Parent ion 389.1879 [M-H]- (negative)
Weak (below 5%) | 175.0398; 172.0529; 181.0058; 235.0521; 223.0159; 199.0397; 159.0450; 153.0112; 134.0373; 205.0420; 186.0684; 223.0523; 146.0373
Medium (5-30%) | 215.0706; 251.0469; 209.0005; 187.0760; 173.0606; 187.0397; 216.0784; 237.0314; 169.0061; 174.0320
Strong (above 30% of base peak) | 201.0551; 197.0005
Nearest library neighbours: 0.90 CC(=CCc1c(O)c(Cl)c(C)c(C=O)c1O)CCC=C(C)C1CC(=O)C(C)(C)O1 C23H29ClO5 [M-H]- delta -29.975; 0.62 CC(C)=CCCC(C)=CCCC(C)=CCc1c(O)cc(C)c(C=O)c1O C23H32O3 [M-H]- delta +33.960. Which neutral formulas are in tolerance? C23H31ClO3 (-2.6 ppm), C21H30ClF3O (+3.7 ppm), C22H23FN6 (-4.2 ppm); 42 CHNOPSFCl formulas within 5 ppm. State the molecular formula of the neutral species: C23H31ClO3. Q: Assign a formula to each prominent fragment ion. 251.0469 C13H12ClO3-; 215.0706 C13H11O3-; 201.0551 C12H9O3-; 197.0005 C9H6ClO3-; 187.0760 C12H11O2-. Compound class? Lipids and lipid-like molecules > Prenol lipids > Sesquiterpenoids. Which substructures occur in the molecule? aldehyde; phenol; benzene ring; aryl chloride; prenyl. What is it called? Ilicicolin A. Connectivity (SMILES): C(C=C(C)C)CC(C)=CCCC(C)=CCc1c(O)c(Cl)c(C)c(C=O)c1O. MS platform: Orbitrap ID-X. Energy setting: 60% (normalized).
